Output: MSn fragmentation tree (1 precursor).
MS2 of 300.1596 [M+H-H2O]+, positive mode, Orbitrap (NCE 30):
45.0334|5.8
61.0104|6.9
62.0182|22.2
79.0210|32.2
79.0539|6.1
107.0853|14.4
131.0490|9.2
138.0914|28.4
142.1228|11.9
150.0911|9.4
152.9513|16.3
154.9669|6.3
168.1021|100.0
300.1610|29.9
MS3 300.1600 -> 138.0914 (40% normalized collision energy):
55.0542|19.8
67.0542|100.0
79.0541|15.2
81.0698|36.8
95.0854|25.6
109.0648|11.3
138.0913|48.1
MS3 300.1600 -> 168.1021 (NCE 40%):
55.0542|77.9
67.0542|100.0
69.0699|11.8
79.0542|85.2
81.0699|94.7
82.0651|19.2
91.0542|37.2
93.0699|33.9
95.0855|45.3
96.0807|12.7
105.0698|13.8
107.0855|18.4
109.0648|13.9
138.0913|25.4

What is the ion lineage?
C18H22NO3+ -(C10H10O2)-> C8H12NO+
C18H22NO3+ -(C9H8O)-> C9H14NO2+
- What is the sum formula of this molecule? C18H23NO4
- Structural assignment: C(CC(=O)N1CCC2(CCOCC2)C1)(C(=O)O)c1ccccc1
